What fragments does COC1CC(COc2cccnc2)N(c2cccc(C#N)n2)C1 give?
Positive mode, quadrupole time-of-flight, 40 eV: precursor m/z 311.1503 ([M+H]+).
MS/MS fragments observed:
216.1138 999 "C12H14N3O+"
184.0876 365 "C11H10N3+"
144.0565 155 "C8H6N3+"
143.0610 27 "C9H7N2+"
169.0646 25
157.0767 24 "C10H9N2+"
Ion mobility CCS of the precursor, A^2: 168.5
